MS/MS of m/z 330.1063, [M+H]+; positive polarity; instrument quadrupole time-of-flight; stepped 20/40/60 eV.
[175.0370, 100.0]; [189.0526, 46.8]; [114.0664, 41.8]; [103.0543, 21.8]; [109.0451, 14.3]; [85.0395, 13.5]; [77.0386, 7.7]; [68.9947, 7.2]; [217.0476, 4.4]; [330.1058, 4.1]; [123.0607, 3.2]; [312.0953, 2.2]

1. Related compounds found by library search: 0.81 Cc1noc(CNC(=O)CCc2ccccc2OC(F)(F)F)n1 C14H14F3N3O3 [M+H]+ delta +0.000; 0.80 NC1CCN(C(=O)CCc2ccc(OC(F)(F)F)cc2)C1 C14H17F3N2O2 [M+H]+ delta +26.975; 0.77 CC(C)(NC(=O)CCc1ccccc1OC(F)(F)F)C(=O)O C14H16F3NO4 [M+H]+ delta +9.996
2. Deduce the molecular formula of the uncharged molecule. C14H14F3N3O3
3. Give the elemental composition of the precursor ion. C14H15F3N3O3+
4. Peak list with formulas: 189.0526 C9H8F3O+; 175.0370 C8H6F3O+; 114.0664 C4H8N3O+
5. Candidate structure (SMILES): Cc1noc(CNC(=O)CCc2ccc(OC(F)(F)F)cc2)n1
6. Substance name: N-[(3-methyl-1,2,4-oxadiazol-5-yl)methyl]-3-[4-(trifluoromethoxy)phenyl]propanamide
